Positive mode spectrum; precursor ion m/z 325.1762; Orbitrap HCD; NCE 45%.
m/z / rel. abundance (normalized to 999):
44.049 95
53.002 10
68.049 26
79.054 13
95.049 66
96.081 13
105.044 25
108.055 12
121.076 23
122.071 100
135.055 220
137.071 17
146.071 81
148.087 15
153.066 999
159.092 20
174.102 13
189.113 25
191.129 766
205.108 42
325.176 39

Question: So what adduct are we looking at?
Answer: [M+H]+
Question: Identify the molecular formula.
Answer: C17H20N6O
Question: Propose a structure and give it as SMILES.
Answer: [nH]1nc(C(=O)N2CC3CN(c4ncccn4)CC3C2)cc1C1CC1
